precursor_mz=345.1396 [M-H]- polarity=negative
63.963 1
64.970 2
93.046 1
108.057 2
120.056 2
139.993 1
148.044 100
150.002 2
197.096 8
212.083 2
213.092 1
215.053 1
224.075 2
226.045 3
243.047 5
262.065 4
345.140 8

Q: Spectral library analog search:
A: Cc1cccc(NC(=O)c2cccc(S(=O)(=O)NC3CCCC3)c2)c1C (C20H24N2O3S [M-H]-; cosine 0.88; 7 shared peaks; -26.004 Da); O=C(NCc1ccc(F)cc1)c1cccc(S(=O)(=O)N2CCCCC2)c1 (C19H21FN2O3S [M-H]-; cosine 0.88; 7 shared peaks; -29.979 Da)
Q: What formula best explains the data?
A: C17H22N4O2S
Q: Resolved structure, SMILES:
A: Cc1cncc(NCc2cccc(S(=O)(=O)N3CCCCC3)c2)n1
Q: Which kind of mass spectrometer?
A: Bruker timsTOF Pro 2
Q: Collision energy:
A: 40 eV
Q: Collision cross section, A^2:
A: 175.5
